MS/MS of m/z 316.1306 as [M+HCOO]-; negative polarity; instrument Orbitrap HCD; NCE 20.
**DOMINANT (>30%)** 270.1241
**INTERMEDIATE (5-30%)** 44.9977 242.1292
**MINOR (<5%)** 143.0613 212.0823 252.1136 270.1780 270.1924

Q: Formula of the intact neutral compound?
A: C15H17N3O2
Q: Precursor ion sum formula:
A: C16H18N3O4-
Q: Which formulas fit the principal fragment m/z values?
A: 270.1241 C15H16N3O2-, 242.1292 C14H16N3O-, 212.0823 C12H10N3O-
Q: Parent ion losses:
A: CH2O2 (formic acid from the adduct) to 270.1241
Q: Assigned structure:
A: CC(NC(=O)C1(O)CC1)c1ccc(-n2ccnc2)cc1
